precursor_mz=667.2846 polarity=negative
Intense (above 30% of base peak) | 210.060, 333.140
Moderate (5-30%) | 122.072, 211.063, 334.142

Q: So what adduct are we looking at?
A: [2M-H]-
Q: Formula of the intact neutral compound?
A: C16H22N4O2S
Q: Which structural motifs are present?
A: sulfonamide; benzene ring
Q: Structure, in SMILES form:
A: Cc1nc(C(C)(C)NS(=O)(=O)c2ccc3c(c2)CCCC3)n[nH]1
Q: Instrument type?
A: Bruker timsTOF Pro 2
Q: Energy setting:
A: stepped 20/40/60 eV
Q: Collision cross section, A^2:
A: 242.1
